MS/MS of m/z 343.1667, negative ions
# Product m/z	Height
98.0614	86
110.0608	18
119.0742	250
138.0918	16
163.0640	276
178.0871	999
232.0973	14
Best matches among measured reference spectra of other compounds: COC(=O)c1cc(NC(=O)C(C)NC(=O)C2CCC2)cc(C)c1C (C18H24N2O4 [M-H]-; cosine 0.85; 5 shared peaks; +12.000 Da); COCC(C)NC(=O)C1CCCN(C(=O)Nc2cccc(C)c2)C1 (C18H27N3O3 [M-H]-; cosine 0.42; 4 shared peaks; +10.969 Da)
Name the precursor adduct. [M-H]-
Based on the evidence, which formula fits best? C19H24N2O4
Canonical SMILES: COC(=O)c1cc(NC(=O)C2(C(=O)NC3CC3)CCC2)cc(C)c1C
MS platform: Bruker timsTOF Pro 2
Collision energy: 40 eV
CCS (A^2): 192.9
